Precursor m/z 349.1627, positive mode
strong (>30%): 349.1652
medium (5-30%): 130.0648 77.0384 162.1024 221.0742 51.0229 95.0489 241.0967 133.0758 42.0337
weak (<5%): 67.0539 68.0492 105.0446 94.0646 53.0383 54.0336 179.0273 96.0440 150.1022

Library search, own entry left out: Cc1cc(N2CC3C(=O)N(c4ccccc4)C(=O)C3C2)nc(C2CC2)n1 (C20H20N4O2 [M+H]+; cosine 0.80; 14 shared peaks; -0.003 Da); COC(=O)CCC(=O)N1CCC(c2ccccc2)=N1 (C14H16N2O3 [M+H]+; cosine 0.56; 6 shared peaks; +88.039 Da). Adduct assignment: [M+Na]+. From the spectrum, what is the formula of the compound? C18H22N4O2. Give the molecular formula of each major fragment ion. 162.1024 C9H12N3+, 77.0384 C6H5+, 51.0229 C4H3+. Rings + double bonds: 10. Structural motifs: amide, pyridine, pyrrolidine. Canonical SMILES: O=C(CC1CCCC1)N1CCC(c2nc(-c3ccncc3)no2)C1. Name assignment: 2-CYCLOPENTYL-1-{3-[3-(PYRIDIN-4-YL)-1,2,4-OXADIAZOL-5-YL]PYRROLIDIN-1-YL}ETHAN-1-ONE. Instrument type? Orbitrap ID-X, MSn scans merged into one pseudo-MS2. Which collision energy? stepped or merged NCE 20/40/60/75.
